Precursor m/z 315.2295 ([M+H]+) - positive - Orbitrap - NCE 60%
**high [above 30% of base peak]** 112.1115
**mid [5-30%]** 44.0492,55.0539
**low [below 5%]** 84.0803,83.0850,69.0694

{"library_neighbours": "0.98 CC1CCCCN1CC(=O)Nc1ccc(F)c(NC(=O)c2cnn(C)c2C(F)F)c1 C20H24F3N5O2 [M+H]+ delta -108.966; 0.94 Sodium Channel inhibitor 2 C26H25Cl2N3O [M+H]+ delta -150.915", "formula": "C17H26N6", "fragments": "112.1115 C7H14N+, 55.0539 C4H7+, 44.0492 C2H6N+", "diagnostic_ions": "84.0803 = tetrahydropyridinium (piperidine type)", "groups": "tertiary amine, piperidine, pyrrolidine, pyrimidine", "name": "2-METHYL-1-{[5-METHYL-7-(PYRROLIDIN-1-YL)-[1,2,4]TRIAZOLO[1,5-A]PYRIMIDIN-2-YL]METHYL}PIPERIDINE", "smiles": "c1(C)cc(N2CCCC2)n2nc(CN3CCCCC3C)nc2n1"}
